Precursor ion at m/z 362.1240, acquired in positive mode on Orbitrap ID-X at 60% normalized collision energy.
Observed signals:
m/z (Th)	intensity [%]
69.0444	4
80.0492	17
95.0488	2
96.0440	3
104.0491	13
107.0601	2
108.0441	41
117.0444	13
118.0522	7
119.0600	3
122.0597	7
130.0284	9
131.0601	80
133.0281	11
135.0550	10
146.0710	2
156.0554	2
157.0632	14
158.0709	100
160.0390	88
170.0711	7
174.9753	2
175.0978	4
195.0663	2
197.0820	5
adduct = [M+H]+
neutral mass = 361.1175
precursor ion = C19H16N5O3+
fragments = 160.0390 C9H6NO2+, 158.0709 C9H8N3+, 157.0632 C9H7N3+, 131.0601 C8H7N2+, 80.0492 C5H6N+
formula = C19H15N5O3
rdbe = 15
groups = amide; imide; benzene ring; pyridine; imidazole
smiles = C(C(=O)NCc1cccnc1-n1ccnc1)N1C(=O)c2ccccc2C1=O
